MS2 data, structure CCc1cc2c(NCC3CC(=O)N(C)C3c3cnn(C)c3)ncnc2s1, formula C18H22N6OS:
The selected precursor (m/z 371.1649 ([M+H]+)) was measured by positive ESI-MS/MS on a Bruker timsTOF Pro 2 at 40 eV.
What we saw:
192.059 (100); 180.114 (11); 161.072 (10)
121.077 (9); 135.092 (8); 163.033 (7)
133.077 (6); 110.061 (5); 192.114 (5)
149.072 (5); 95.061 (3); 180.060 (2)
CCS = 190.7
